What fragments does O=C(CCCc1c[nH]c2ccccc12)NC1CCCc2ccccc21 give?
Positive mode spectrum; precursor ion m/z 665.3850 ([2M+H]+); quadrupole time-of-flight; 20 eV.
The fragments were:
Tall (over 30%): 333.197 | Medium (5 to 30%): 203.118 / 186.093
